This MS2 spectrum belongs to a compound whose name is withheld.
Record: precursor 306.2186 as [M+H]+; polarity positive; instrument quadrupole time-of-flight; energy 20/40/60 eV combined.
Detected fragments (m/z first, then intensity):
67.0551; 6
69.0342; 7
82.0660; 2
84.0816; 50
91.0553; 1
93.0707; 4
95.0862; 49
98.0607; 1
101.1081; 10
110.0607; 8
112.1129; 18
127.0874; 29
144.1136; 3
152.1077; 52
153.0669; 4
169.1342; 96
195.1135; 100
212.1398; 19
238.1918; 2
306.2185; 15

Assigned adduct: [M+H]+. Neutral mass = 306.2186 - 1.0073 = 305.2113 Da.
Only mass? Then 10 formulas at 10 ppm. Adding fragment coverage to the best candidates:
C17H27N3O2 +3.3 ppm, 100%
C12H28ClN7 +6.1 ppm, 78%
C10H24FN9O +8.3 ppm, 99%
Result: C17H27N3O2 (+3.3 ppm, RDBE 6). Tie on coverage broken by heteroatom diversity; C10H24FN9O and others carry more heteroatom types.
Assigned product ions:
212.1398 C10H18N3O2+, loss of C7H10
195.1135 C10H15N2O2+, loss of C7H13N
169.1342 C9H17N2O+, loss of C8H11NO
152.1077 C9H14NO+, loss of C8H14N2O
127.0874 C6H11N2O+, loss of C11H17NO
112.1129 C7H14N+, loss of C10H14N2O2
101.1081 C5H13N2+, loss of C12H15NO2
95.0862 C7H11+, loss of C10H17N3O2
84.0816 C5H10N+, loss of C12H18N2O2; tetrahydropyridinium (piperidine type)
Candidate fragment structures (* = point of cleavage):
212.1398 *NC(=O)NC1CCN(C(=O)C2CC2)CC1
195.1135 *C(=O)NC1CCN(C(=O)C2CC2)CC1
169.1342 *NC1CCN(C(=O)C2CC2)CC1
152.1077 *C1CCN(C(=O)C2CC2)CC1
Spectrum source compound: O=C(NCC1=CCCCC1)NC1CCN(C(=O)C2CC2)CC1, C17H27N3O2.
